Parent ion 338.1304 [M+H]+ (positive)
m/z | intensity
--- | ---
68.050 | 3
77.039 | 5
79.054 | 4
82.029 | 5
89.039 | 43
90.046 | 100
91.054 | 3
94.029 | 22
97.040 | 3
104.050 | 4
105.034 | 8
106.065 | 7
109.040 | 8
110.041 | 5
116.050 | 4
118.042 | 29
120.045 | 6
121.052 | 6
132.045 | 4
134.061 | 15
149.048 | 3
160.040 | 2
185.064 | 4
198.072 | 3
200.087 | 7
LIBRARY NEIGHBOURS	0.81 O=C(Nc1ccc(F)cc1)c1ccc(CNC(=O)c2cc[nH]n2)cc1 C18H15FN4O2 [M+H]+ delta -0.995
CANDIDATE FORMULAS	C19H16FN3O2 (+1.4 ppm), C11H23N5O3S2 (-3.3 ppm), C18H21ClFNO2 (-4.0 ppm), C13H18F3N3O4 (-5.4 ppm); 58 CHNOPSFCl formulas within 10 ppm
FORMULA	C19H16FN3O2
SMILES	O=C(Nc1ccc(F)cc1)c1ccc(CNC(=O)c2ccc[nH]2)cc1
NAME	N-({4-[(4-fluorophenyl)carbamoyl]phenyl}methyl)-1H-pyrrole-2-carboxamide
INSTRUMENT	Bruker timsTOF Pro 2
COLLISION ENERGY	60 eV
CCS	189.3
